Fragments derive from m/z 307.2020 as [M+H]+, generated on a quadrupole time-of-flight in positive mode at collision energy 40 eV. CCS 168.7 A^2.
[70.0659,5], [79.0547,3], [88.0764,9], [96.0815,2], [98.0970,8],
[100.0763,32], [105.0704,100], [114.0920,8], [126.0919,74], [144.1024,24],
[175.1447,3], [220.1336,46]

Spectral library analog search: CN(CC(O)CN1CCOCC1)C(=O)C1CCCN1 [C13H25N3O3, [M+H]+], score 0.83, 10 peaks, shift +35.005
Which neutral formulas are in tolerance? C10H26N8OS (-1.0 ppm), C17H26N2O3 (+1.2 ppm), C14H27FN2O4 (-2.5 ppm); 14 CHNOPSFCl formulas within 10 ppm
Formula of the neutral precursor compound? C17H26N2O3
Telltale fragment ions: 100.0763 = methylene-morpholinium
Canonical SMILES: Cc1cccc(CC(=O)N(C)CC(O)CN2CCOCC2)c1
